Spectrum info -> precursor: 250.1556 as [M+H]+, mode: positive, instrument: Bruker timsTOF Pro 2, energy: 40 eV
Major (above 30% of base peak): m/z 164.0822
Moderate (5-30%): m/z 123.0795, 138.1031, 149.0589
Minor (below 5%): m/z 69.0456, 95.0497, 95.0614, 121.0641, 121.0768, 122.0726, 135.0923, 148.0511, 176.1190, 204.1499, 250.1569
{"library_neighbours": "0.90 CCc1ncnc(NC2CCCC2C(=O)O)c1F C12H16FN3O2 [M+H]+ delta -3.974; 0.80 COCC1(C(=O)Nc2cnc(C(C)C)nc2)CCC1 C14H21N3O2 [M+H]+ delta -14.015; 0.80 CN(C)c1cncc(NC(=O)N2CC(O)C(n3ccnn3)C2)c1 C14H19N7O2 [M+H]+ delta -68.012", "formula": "C13H19N3O2", "precursor_ion": "C13H20N3O2+", "groups": "carboxylic acid; pyrimidine", "smiles": "CC(C)c1nccc(NC2CCCC2C(=O)O)n1", "name": "rac-(1R,2S)-2-{[2-(propan-2-yl)pyrimidin-4-yl]amino}cyclopentane-1-carboxylic acid"}
